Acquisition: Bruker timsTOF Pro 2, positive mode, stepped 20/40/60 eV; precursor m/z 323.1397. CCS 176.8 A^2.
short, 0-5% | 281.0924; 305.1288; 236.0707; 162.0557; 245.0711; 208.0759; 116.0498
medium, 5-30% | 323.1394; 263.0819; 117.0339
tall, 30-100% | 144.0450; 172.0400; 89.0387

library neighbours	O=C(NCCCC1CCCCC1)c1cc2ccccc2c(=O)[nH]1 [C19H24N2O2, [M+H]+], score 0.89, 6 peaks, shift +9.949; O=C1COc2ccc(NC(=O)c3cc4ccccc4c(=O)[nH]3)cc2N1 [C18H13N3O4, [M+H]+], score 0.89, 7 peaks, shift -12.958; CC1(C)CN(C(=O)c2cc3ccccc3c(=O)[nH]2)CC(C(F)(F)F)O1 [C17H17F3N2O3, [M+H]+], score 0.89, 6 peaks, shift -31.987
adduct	[M+H]+
neutral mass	322.1317
candidate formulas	C19H18N2O3 (+2.1 ppm), C11H19F5N2O3 (+2.6 ppm), C17H15FN6 (-5.6 ppm); 48 CHNOPSFCl formulas within 10 ppm
formula	C19H18N2O3
neutral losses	H2O (water) to 305.1288, C3H6 (propene) to 281.0924
groups	amide; benzene ring; pyridine
smiles	c1cccc(NC(=O)c2cc3ccccc3c(=O)[nH]2)c1OCCC
name	1-oxo-N-(2-propoxyphenyl)-1,2-dihydroisoquinoline-3-carboxamide
